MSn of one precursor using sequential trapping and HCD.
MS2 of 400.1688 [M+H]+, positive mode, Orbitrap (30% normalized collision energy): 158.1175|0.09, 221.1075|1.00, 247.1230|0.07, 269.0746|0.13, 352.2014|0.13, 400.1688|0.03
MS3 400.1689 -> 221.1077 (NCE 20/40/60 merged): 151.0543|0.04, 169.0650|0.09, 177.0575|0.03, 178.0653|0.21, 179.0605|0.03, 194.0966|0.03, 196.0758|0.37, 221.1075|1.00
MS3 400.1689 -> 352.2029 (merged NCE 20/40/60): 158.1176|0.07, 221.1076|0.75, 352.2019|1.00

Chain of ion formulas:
C21H26N3O3S+ -(C6H13NO3S)-> C15H13N2+
C21H26N3O3S+ -(OS)-> C21H26N3O2+
Question: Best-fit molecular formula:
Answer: C21H25N3O3S
Question: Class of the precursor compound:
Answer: Organoheterocyclic compounds / Benzothiazepines
Question: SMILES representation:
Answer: [O-][S+]1c2ccccc2N=C(N2CCN(CCOCCO)CC2)c2ccccc21
Question: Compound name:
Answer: Quetiapine Sulfoxide
